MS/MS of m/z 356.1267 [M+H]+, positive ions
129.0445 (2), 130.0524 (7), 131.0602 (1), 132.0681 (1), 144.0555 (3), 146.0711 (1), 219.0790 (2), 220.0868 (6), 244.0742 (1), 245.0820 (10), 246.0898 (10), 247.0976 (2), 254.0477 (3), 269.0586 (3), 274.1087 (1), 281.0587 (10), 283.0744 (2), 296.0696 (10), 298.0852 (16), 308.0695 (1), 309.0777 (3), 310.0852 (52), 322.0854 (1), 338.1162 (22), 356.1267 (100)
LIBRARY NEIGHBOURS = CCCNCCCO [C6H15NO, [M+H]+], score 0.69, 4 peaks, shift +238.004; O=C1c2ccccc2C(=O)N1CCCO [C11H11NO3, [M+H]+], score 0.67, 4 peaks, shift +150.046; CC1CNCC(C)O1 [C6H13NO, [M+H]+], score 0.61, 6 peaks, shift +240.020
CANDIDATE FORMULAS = C13H23F2N3O2S2 (-1.6 ppm), C18H18ClN5O (-1.6 ppm), C13H15F2N7O3 (-2.9 ppm), C14H27FNO2PS2 (-3.0 ppm), C12H23Cl2N5O3 (+4.6 ppm); 39 CHNOPSFCl formulas within 5 ppm
FORMULA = C18H18ClN5O
NEUTRAL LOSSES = H2O (water) to 338.1162
CLASS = Benzene and substituted derivatives / Aniline and substituted anilines
SMILES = OCCCNc1cc(-c2ccnc(Nc3cccc(Cl)c3)n2)ccn1
INSTRUMENT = Orbitrap ID-X, MSn scans merged into one pseudo-MS2
COLLISION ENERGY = merged NCE 20/40/45/60
